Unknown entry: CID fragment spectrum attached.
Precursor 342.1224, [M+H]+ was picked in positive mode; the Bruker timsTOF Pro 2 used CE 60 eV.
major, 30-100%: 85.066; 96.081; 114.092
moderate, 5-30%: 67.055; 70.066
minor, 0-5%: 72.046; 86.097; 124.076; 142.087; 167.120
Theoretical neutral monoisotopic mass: 341.1142
Best-matching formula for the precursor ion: C15H21ClN3O4+
Fragment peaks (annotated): 114.092 C6H12NO+; 96.081 C6H10N+; 85.066 C5H9O+
Calculated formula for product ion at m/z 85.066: C5H9O+
Single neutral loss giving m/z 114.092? C9H9ClN2O3
Predicted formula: C15H20ClN3O4
Calculate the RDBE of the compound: 7
Anyone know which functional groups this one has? amide, lactam, alcohol, pyridine, aryl chloride
Which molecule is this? N-{2-[(5-chloropyridin-2-yl)oxy]ethyl}-2-(3-hydroxy-2-oxoazepan-1-yl)acetamide
What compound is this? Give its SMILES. O=C(CN1CCCCC(O)C1=O)NCCOc1ccc(Cl)cn1
